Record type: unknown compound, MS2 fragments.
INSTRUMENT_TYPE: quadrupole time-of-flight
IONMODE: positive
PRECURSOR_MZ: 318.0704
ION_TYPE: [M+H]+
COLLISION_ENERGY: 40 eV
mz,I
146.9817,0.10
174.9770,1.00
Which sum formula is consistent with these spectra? C14H14ClF2NO3. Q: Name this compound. methyl 1-(2-chloro-4,5-difluorobenzoyl)piperidine-4-carboxylate. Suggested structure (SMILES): COC(=O)C1CCN(C(=O)c2cc(F)c(F)cc2Cl)CC1.
